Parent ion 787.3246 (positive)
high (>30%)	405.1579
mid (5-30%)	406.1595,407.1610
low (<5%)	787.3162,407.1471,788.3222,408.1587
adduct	[2M+Na]+
neutral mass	382.1675
formula	C17H26N4O4S
instrument	Bruker timsTOF Pro 2
collision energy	20 eV
ccs	252.8
